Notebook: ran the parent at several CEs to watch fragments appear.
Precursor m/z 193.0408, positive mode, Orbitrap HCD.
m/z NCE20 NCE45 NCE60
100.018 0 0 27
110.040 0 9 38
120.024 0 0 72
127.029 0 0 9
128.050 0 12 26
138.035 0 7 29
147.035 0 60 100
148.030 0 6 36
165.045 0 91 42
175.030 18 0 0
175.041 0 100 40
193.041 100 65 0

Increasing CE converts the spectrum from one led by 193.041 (C9H6FN2O2+) to one led by 147.035 (C8H4FN2+).
1. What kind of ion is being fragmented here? [M+H]+
2. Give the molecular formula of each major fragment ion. 175.030 C9H4FN2O+; 165.045 C8H6FN2O+; 147.035 C8H4FN2+
3. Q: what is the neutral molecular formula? C9H5FN2O2
4. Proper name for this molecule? 7-fluoroquinoxaline-5-carboxylic acid
5. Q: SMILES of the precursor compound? Fc1cc(C(=O)O)c2nccnc2c1
